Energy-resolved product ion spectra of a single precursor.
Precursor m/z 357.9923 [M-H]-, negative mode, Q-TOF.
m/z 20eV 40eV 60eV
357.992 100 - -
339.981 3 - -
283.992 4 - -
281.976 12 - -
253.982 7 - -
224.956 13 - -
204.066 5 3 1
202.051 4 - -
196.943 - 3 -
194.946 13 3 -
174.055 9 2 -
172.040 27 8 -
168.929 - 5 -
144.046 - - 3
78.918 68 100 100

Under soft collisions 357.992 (C13H13BrNO6-) leads; under hard collisions 78.918 (Br-) leads.
Q: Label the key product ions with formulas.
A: 281.976 C11H9BrNO3-, 194.946 C8H4BrO-, 172.040 C10H6NO2-, 78.918 Br-
Q: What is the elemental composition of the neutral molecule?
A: C13H14BrNO6
Q: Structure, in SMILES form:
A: COCCN(CC(=O)O)C(=O)c1cc(Br)c2c(c1)OCO2
